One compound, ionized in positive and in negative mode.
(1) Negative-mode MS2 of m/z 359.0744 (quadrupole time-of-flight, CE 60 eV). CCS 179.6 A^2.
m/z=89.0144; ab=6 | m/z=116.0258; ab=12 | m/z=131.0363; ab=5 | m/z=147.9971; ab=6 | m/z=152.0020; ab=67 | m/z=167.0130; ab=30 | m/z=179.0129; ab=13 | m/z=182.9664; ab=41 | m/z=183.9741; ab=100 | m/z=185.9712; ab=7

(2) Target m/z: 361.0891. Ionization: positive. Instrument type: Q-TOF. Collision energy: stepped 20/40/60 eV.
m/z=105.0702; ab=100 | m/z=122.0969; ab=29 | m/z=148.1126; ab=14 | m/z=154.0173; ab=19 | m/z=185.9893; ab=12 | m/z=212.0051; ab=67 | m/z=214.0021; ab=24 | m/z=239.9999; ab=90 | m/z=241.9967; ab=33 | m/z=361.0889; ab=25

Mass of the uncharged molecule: 360.0817 from 359.0744 as [M-H]-; 360.0818 from 361.0891 as [M+H]+.
{"formula": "C17H17ClN4OS", "fragments": "from the [M-H]- precursor, 183.9741 C6H3ClN3S-; 152.0020 C6H3ClN3-; 147.9971 C6H2N3S-; 116.0258 C6H2N3-", "smiles": "CC(Sc1nc2cc(Cl)cnc2[nH]1)C(=O)NCCc1ccccc1"}
